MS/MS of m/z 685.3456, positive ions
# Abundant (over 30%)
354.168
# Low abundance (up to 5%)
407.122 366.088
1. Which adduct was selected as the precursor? [2M+Na]+
2. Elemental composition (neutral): C19H25NO4
3. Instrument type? Bruker timsTOF Pro 2
4. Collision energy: 40 eV
5. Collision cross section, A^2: 251.9
